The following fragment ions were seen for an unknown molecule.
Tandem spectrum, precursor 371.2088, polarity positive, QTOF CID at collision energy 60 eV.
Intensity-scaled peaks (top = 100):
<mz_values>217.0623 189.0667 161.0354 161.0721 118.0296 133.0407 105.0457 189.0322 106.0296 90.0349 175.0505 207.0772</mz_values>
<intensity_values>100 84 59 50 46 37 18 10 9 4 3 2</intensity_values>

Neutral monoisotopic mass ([M+H]+): 371.2088 - 1.0073 = 370.2015 Da
Even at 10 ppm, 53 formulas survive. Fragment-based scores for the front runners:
C13H26N10OS +0.9 ppm, 100%
C20H26N4O3 +2.8 ppm, 100%
C15H27ClN8O +5.1 ppm, 98%
C14H27N8O2P +5.6 ppm, 98%
Coverage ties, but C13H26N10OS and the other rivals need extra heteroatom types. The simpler C20H26N4O3 is right (+2.8 ppm; RDBE 10).
Which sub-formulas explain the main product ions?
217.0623 C11H9N2O3+, loss of C9H18N2
189.0667 C10H9N2O2+, loss of C10H18N2O
161.0721 C9H9N2O+, loss of C11H18N2O2
161.0354 C8H5N2O2+, loss of C12H22N2O
133.0407 C7H5N2O+, loss of C13H22N2O2
106.0296 C6H4NO+, loss of C14H23N3O2
105.0457 C6H5N2+, loss of C14H22N2O3
90.0349 C6H4N+, loss of C14H23N3O3
Spectrum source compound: N1(C(=O)c2ccc3c(=O)n(CC)c(=O)[nH]c3c2)CCCC(N2CCCC2)C1, C20H26N4O3.
